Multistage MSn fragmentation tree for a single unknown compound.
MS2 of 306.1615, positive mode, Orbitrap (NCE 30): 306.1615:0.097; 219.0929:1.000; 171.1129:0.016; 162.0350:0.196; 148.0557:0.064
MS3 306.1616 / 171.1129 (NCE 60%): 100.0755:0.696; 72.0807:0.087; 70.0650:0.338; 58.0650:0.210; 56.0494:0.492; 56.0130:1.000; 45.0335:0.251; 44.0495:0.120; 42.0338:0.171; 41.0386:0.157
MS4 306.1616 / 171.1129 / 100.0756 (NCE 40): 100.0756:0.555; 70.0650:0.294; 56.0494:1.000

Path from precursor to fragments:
C16H21FN3O2+, minus C8H6FN gives C8H15N2O2+, minus C3H5NO gives C5H10NO+
{"adduct": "[M+H]+", "formula": "C16H20FN3O2", "smiles": "O=C(NCCCN1CCOCC1)c1cc2cc(F)ccc2[nH]1", "name": "5-fluoro-N-(3-morpholin-4-ylpropyl)-1H-indole-2-carboxamide"}
